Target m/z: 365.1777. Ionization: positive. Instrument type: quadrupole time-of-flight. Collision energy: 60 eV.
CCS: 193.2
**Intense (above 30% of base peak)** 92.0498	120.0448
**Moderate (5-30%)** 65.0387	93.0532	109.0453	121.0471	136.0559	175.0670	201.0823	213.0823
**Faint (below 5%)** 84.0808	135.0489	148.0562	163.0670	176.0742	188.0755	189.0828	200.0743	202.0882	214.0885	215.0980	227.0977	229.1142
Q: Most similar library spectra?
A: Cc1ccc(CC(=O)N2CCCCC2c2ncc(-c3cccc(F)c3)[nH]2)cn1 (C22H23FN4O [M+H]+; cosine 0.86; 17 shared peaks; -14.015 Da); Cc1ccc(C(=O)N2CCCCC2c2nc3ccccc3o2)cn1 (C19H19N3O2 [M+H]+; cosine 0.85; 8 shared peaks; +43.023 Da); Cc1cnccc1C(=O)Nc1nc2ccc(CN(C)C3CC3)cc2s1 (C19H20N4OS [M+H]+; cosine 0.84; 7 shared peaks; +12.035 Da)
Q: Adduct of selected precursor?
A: [M+H]+
Q: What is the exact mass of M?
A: 364.1699
Q: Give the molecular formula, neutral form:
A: C21H21FN4O
Q: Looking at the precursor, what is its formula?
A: C21H22FN4O+
Q: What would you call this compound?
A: 5-{2-[5-(3-fluorophenyl)-1H-imidazol-2-yl]piperidine-1-carbonyl}-2-methylpyridine
Q: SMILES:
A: C1CCN(C(=O)c2ccc(C)nc2)C(c2ncc(-c3cccc(F)c3)[nH]2)C1
